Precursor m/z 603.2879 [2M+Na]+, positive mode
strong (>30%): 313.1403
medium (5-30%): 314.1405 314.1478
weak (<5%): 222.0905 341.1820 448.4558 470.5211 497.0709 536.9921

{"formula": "C13H18N6O2", "rdbe": "8", "instrument": "Bruker timsTOF Pro 2", "collision_energy": "20 eV", "ccs": "231.5"}
